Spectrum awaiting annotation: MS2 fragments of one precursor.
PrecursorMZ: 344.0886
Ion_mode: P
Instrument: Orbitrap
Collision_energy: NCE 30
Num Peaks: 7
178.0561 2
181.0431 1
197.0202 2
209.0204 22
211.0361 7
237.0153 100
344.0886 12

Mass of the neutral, [M+H]+ basis: 344.0886 - 1.0073 = 343.0813 Da
Mass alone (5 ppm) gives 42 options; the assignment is C17H17N3OS2, error +0.1 ppm, RDBE 11.
Proposed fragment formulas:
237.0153 C10H9N2OS2+, loss of C7H9N
211.0361 C9H11N2S2+, loss of C8H7NO
209.0204 C9H9N2S2+, loss of C8H9NO
Matched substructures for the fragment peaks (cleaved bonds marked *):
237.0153 *C(=O)CSc1ncnc2sc(C)c(C)c12
211.0361 *CSc1ncnc2sc(C)c(C)c12
209.0204 *CSc1ncnc2sc(C)c(C)c12
Match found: C17H17N3OS2 / Cc1ccccc1NC(=O)CSc1ncnc2sc(C)c(C)c12
